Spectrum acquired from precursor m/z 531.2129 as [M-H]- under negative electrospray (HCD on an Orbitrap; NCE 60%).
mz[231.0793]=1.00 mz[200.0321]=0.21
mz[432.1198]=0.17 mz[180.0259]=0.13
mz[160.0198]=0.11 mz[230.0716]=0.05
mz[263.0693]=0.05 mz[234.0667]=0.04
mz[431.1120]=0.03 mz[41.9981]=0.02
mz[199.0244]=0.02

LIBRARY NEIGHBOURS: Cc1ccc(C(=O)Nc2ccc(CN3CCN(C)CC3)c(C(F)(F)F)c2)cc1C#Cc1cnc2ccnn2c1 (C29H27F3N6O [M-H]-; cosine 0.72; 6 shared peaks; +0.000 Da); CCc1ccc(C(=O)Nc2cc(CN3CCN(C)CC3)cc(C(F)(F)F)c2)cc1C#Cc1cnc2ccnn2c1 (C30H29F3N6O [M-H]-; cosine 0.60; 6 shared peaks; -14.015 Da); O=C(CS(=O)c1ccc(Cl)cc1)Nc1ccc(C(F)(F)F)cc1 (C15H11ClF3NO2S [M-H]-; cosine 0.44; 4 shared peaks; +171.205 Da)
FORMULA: C29H27F3N6O
FRAGMENTS: 431.1120 C24H14F3N4O-; 263.0693 C15H10F3O-; 230.0716 C15H8N3-
RDBE: 18
NAME: Ponatinib
SMILES: Cc1ccc(C(=O)Nc2ccc(CN3CCN(C)CC3)c(C(F)(F)F)c2)cc1C#Cc1cnc2cccnn12
